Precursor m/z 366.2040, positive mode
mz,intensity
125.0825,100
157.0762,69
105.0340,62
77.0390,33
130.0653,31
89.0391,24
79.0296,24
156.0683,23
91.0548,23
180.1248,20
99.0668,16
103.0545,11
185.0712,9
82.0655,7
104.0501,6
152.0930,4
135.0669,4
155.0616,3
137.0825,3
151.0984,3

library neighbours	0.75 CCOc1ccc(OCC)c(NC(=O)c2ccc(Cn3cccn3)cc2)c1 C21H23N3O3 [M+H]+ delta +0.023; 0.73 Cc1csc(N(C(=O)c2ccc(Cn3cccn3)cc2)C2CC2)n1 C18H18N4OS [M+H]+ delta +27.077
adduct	[M+H]+
neutral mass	365.1964
formula	C19H23N7O
smiles	Cn1[nH]c(C2CCN(C(=O)c3ccc(Cn4cccn4)cc3)CC2)nc1=N
name	2-methyl-5-(1-{4-[(1H-pyrazol-1-yl)methyl]benzoyl}piperidin-4-yl)-2,3-dihydro-1H-1,2,4-triazol-3-imine
instrument	Bruker timsTOF Pro 2
collision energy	60 eV
ccs	193.6
